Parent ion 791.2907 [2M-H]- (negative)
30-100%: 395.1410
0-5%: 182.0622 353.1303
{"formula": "C22H21FN2O4", "smiles": "CC(=O)N1C=Cc2ccccc2C1CC(=O)NC(CC(=O)O)c1ccc(F)cc1", "instrument": "Bruker timsTOF Pro 2", "collision_energy": "40 eV", "ccs": "266.0"}
